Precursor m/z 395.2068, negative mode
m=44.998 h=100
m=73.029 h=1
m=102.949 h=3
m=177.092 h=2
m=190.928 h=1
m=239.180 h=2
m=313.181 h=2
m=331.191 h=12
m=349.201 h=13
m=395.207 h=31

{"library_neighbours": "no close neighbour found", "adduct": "[M+HCOO]-", "neutral_mass": "350.2093", "formula": "C20H30O5", "class": "Lipids and lipid-like molecules > Prenol lipids > Diterpenoids", "name": "kamebakaurin", "smiles": "C=C1C(=O)C23C(O)CC4C(C)(C)CCC(O)C4(CO)C2CCC1C3O", "main_genus": "Isodon", "instrument": "Orbitrap ID-X, MSn scans merged into one pseudo-MS2", "collision_energy": "merged NCE 20/30/40/60"}
